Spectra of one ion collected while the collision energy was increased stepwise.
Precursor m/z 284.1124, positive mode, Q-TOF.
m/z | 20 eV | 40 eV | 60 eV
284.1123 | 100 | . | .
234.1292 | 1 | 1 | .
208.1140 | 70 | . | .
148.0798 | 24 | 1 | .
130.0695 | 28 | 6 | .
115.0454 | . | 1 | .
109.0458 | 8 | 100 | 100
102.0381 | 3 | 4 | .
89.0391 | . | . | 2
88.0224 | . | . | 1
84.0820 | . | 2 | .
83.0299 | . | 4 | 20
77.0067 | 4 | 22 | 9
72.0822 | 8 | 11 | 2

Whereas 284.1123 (C14H19FNO2S+) is the most intense fragment under gentle conditions, 109.0458 (C7H6F+) prevails under harsh ones.
adduct: [M+H]+
fragments: 208.1140 C12H15FNO+, 148.0798 C6H14NOS+, 130.0695 C6H12NS+, 109.0458 C7H6F+, 77.0067 C2H5OS+, 72.0822 C4H10N+
formula: C14H18FNO2S
smiles: CC1(C)CN(C(=O)Cc2cccc(F)c2)CCS1=O
name: 4-[2-(3-fluorophenyl)acetyl]-2,2-dimethyl-1lambda4-thiomorpholin-1-one
